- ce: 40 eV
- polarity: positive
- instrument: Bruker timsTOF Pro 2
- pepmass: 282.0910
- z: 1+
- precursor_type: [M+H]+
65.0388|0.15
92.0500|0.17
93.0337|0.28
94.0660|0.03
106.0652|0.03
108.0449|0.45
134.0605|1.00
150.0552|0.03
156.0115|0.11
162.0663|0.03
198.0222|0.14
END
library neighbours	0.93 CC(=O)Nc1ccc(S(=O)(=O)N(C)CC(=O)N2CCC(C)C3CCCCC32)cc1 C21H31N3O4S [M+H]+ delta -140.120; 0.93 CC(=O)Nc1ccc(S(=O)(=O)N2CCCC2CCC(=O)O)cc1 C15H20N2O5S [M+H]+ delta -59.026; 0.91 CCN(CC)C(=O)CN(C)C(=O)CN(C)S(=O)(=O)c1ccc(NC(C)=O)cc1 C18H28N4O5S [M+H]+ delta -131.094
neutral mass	281.0834
formula	C12H15N3O3S
fragments	198.0222 C8H8NO3S+; 134.0605 C8H8NO+; 92.0500 C6H6N+
smiles	c1(S(=O)(=O)NC(C)CC#N)ccc(NC(C)=O)cc1
name	N-{4-[(1-cyanopropan-2-yl)sulfamoyl]phenyl}acetamide
